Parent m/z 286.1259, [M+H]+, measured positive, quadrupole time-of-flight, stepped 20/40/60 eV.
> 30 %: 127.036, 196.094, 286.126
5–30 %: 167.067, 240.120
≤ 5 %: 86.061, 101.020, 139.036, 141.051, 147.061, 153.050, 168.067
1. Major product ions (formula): 240.120 C13H16F2NO+, 196.094 C11H12F2N+, 167.067 C10H9F2+, 127.036 C7H5F2+, 86.061 C4H8NO+
2. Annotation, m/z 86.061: C4H8NO+
3. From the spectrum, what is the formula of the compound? C14H17F2NO3
4. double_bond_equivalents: 6
5. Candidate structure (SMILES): CC(O)(CN1CCC(c2c(F)cccc2F)C1)C(=O)O
6. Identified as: 3-[3-(2,6-difluorophenyl)pyrrolidin-1-yl]-2-hydroxy-2-methylpropanoic acid
